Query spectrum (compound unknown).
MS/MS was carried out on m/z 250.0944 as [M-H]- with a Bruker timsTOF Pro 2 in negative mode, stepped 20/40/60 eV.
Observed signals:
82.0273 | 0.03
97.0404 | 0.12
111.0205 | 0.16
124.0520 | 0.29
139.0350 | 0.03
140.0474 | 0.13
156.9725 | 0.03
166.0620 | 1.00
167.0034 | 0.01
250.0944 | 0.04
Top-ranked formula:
C10H13N5O3
Structure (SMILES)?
CC(NC(=O)Nc1cc(C)on1)c1nc(C)no1
